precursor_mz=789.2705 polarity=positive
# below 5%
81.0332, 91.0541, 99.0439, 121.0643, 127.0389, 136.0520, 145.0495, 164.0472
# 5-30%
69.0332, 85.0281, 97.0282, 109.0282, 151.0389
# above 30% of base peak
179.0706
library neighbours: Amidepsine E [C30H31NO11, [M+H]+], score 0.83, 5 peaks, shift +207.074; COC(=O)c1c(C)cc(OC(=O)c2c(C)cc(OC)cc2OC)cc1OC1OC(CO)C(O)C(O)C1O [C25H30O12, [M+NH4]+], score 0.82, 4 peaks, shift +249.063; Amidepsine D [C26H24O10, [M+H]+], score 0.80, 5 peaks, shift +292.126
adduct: [M+NH4]+
formula: C37H41NO17
smiles: COc1cc(C)c(C(=O)Oc2cc(C)c(C(=O)Oc3cc(C)c(C(=O)NC(C)C(=O)O)c(O)c3)c(OC3OC(CO)C(O)C(O)C3OC(C)=O)c2)c(OC)c1
name: Amidepsine H
instrument: Orbitrap ID-X
collision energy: NCE 60
